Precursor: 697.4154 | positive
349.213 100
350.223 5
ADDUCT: [2M+H]+
FORMULA: C19H28N2O4
INSTRUMENT: Bruker timsTOF Pro 2
COLLISION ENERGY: 20 eV
CCS: 282.8
